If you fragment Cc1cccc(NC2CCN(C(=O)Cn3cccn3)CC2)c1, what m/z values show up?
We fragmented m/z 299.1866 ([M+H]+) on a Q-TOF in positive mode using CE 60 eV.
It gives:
mz	RA (%)	annotation
81.0457	100	C4H5N2+
93.0577	10	C6H7N+
84.0809	7	C5H10N+
131.0736	6	C9H9N+
91.0545	6	C7H7+
96.0808	5	C6H10N+
82.0659	4	C5H8N+
130.0658	3	C9H8N+
Ion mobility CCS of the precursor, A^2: 167.1
